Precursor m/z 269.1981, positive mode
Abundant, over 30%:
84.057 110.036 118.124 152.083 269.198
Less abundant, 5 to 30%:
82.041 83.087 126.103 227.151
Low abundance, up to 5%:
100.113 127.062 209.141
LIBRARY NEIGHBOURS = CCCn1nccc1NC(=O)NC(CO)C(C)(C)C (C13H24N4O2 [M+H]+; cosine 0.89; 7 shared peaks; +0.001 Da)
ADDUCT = [M+H]+
CANDIDATE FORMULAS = C10H25FN4O3 (-0.9 ppm), C13H24N4O2 (+3.3 ppm), C8H25ClN8 (+6.5 ppm)
FORMULA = C13H24N4O2
FRAGMENTS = 152.083 C7H10N3O+, 110.036 C4H4N3O+, 84.057 C3H6N3+
SMILES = c1cc(NC(=O)NC(CO)CC(C)C)n(C(C)C)n1
INSTRUMENT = Bruker timsTOF Pro 2
COLLISION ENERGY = 20/40/60 eV combined
